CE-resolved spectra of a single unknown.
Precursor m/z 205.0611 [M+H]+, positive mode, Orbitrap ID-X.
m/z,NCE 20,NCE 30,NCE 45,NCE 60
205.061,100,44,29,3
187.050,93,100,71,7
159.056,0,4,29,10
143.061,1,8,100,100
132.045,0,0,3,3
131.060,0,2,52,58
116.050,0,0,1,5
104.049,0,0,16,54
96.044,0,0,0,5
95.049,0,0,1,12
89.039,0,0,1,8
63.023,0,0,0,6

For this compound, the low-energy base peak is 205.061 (C10H9N2O3+) and the high-energy base peak is 143.061 (C9H7N2+).
- Which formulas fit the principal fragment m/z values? 187.050 C10H7N2O2+, 159.056 C9H7N2O+, 143.061 C9H7N2+, 131.060 C8H7N2+, 95.049 C6H7O+
- State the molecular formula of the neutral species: C10H8N2O3
- What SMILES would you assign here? O=C(O)c1cc(-n2ccnc2)ccc1O
